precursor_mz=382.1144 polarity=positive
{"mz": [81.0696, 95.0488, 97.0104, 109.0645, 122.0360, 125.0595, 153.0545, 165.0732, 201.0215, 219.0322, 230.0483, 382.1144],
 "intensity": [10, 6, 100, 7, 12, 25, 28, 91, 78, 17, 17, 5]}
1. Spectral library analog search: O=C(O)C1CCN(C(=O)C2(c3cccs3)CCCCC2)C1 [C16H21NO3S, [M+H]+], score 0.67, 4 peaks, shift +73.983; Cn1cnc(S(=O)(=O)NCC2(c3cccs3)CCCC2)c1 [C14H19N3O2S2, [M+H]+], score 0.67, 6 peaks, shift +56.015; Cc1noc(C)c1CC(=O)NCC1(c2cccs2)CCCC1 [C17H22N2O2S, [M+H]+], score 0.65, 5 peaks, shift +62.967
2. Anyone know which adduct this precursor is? [M+H]+
3. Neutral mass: 381.1069
4. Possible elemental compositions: C18H23NO4S2 (+0.7 ppm), C11H18ClF2N9S (+2.3 ppm), C15H22ClF2N3O2S (-4.7 ppm); 62 CHNOPSFCl formulas within 5 ppm
5. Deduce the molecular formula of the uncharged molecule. C18H23NO4S2
6. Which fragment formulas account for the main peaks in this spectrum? 201.0215 C8H9O4S+, 165.0732 C10H13S+, 97.0104 C5H5S+
7. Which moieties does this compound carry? methoxy, sulfonamide, benzene ring, thiophene
8. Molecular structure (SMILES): COc1ccc(S(=O)(=O)NCC2(c3cccs3)CCCC2)c(OC)c1
9. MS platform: Orbitrap ID-X
10. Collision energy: NCE 15/20/60 merged
